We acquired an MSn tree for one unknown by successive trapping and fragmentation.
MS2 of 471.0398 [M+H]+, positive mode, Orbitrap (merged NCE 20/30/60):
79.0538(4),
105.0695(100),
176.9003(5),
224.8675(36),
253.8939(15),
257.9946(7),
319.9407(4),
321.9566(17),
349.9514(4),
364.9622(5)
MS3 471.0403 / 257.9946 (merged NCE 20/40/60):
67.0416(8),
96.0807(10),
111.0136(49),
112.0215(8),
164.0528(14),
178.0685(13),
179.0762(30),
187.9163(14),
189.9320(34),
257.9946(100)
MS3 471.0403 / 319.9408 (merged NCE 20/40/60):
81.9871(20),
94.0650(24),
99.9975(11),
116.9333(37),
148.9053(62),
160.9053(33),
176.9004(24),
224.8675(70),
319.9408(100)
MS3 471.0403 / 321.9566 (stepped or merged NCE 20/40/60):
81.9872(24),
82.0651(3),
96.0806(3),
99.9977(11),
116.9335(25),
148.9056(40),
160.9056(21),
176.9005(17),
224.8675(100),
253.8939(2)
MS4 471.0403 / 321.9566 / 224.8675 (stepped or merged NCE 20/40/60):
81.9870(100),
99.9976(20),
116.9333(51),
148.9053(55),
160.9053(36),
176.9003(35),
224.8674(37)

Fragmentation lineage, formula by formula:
C19H24BrN2O3S2+, minus C9H13NO gives C10H11BrNO2S2+
C19H24BrN2O3S2+, minus C9H11NO gives C10H13BrNO2S2+, minus C6H11N gives C4H2BrO2S2+
FORMULA: C19H23BrN2O3S2
SMILES: Cc1ccccc1CNC(=O)C1(C)CCN(S(=O)(=O)c2ccc(Br)s2)CC1
NAME: 1-[(5-BROMOTHIOPHEN-2-YL)SULFONYL]-4-METHYL-N-[(2-METHYLPHENYL)METHYL]PIPERIDINE-4-CARBOXAMIDE
